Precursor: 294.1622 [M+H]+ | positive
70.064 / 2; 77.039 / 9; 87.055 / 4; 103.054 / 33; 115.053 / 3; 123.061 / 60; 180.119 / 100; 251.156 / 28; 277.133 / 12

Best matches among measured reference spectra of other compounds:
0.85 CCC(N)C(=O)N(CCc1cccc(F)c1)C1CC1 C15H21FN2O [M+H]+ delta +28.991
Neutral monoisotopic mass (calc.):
293.1540
Give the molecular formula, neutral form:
C15H20FN3O2
Which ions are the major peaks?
277.133 C15H18FN2O2+; 251.156 C14H20FN2O+; 180.119 C11H15FN+; 123.061 C8H8F+; 103.054 C8H7+
Mass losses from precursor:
H3N (ammonia) to 277.133, CHNO (isocyanic acid) to 251.156
Structural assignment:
CC(NC(N)=O)C(=O)N(CCc1cccc(F)c1)C1CC1
Instrument:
Bruker timsTOF Pro 2
Energy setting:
20/40/60 eV combined
CCS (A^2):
162.5
